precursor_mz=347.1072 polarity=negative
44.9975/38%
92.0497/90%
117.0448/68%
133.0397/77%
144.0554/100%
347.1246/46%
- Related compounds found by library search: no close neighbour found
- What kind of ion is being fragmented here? [M+Cl]-
- What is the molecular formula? C17H17FN4O
- Main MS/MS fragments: 144.0554 C8H6N3-
- Structure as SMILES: Fc1ccc(OCCNc2nccn3nc(C4CC4)cc23)cc1
- Instrument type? Orbitrap ID-X
- Collision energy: NCE 15/20/60 merged
